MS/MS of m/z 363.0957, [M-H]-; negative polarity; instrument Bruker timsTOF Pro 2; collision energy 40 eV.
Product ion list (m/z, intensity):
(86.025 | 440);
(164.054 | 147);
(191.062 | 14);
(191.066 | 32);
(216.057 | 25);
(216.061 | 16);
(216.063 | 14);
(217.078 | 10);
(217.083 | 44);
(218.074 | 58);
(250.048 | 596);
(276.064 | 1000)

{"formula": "C16H20N4O2S2", "fragments": "276.064 C13H14N3S2-; 250.048 C11H12N3S2-; 86.025 C3H4NO2-", "groups": "carbamate, thioether, thiophene, pyrimidine", "smiles": "CC1CCc2c(sc3nc(SCCN4CCOC4=O)nc(N)c23)C1"}
